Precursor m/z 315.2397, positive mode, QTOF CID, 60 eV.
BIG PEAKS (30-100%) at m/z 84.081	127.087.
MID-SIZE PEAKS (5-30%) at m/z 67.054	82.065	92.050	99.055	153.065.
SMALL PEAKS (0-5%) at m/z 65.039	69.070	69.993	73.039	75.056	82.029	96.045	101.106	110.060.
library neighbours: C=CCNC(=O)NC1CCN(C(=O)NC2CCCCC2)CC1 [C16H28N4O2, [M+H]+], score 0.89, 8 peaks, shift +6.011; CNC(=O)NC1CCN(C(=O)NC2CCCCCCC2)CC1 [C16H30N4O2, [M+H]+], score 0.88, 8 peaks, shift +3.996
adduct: [M+H]+
candidate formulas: C15H30N4O3 (+2.0 ppm), C13H27FN8 (-5.9 ppm), C15H30F4N2 (-6.6 ppm), C13H29F3N4O (+9.8 ppm); 5 CHNOPSFCl formulas within 10 ppm
formula: C15H30N4O3
fragments: 127.087 C6H11N2O+, 99.055 C4H7N2O+, 84.081 C5H10N+, 82.065 C5H8N+, 67.054 C5H7+
diagnostic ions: 84.081 = tetrahydropyridinium (piperidine type)
smiles: C(CC)C(CNC(=O)N1CCC(NC(=O)NC)CC1)OCC
